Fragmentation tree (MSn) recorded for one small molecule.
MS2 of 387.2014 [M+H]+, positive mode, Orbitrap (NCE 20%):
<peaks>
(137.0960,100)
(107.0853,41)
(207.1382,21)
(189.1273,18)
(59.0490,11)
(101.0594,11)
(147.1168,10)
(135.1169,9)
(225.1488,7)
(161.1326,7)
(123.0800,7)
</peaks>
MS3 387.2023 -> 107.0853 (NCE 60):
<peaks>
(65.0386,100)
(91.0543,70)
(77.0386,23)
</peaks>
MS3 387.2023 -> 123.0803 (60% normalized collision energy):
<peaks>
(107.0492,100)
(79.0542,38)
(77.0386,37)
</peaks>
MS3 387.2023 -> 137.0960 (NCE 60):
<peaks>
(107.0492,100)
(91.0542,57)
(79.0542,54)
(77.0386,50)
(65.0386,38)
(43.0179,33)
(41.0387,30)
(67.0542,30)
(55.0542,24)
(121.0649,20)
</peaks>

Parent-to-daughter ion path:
C19H31O8+ -(C11H20O8)-> C8H11+
C19H31O8+ -(C11H20O7)-> C8H11O+
C19H31O8+ -(C10H18O7)-> C9H13O+
Question: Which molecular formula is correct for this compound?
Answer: C19H30O8
Question: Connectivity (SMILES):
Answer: CC1=CC(=O)CC(C)(C)C1C=CC(CO)OC1OC(CO)C(O)C(O)C1O
Question: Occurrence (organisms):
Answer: Opuntia ficus-indica
